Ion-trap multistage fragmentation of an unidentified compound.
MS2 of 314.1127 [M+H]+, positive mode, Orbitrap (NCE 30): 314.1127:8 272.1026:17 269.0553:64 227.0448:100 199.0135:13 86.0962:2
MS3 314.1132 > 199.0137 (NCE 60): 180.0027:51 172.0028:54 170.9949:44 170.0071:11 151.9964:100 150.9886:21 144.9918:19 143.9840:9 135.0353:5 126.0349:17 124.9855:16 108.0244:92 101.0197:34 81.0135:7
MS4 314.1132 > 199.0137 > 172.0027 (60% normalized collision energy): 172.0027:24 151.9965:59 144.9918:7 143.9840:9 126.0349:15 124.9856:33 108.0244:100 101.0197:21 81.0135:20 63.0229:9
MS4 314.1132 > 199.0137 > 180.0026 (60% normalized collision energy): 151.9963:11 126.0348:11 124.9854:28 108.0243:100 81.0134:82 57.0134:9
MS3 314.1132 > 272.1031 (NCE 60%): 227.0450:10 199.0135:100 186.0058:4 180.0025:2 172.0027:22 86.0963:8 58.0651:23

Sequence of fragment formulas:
C14H18F2N3OS+ -(C6H13NO)-> C8H5F2N2S+ -(CHN)-> C7H4F2NS+
C14H18F2N3OS+ -(C2H2O)-> C12H16F2N3S+
{"formula": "C14H17F2N3OS", "smiles": "CC(=O)N(CCCN(C)C)c1nc2c(F)cc(F)cc2s1"}
